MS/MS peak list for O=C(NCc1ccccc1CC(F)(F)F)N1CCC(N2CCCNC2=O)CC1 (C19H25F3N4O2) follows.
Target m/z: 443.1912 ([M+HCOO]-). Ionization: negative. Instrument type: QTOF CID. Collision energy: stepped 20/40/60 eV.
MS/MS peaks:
| m/z | Relative [%] |
| ----- | ----- |
| 130.0664 | 4 |
| 148.0557 | 45 |
| 149.1045 | 2 |
| 337.1658 | 7 |
| 337.1694 | 3 |
| 337.1748 | 4 |
| 357.1735 | 100 |
| 358.1840 | 3 |
Collision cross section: 201.7
